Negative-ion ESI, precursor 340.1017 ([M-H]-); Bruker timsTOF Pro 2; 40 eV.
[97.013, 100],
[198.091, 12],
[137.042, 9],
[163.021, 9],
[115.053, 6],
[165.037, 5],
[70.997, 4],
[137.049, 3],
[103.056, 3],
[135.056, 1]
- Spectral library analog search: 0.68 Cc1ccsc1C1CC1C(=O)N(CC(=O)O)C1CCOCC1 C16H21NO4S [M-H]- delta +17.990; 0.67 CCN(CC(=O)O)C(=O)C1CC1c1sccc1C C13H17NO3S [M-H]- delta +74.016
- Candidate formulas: C19H19NO3S (+1.2 ppm), C14H19F4NO2S (+5.0 ppm), C18H22Cl2FN (-6.9 ppm), C17H18F3NOS (+8.4 ppm); 69 CHNOPSFCl formulas within 10 ppm
- So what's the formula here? C19H19NO3S
- Compound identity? 2-[2-(3-methylthiophen-2-yl)cyclopropanecarbonyl]-1,2,3,4-tetrahydroisoquinoline-3-carboxylic acid
- Structure, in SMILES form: Cc1ccsc1C1CC1C(=O)N1Cc2ccccc2CC1C(=O)O
